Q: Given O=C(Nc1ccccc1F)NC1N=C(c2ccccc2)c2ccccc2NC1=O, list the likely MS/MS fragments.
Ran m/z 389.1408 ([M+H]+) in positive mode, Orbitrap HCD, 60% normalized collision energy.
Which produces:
mz,intensity,formula
132.0443,4,C8H6NO+
207.0921,100,C14H11N2+
234.1032,3,
235.0873,8,
